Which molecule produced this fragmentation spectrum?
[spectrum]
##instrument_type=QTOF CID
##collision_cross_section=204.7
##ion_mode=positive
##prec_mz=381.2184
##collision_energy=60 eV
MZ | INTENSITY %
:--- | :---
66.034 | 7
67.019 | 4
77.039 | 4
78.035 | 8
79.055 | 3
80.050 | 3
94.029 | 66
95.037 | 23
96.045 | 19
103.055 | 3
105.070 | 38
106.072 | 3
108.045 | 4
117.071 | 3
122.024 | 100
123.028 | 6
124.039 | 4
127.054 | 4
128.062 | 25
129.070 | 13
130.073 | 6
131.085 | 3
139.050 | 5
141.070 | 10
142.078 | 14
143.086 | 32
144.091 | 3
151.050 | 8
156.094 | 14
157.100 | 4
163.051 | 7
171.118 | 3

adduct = [M+H]+
formula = C23H28N2O3
groups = amide; alcohol; benzene ring; pyridine; piperidine
smiles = Cc1ccc(CC2(O)CCN(C(=O)c3ccnc(OC4CCC4)c3)CC2)cc1
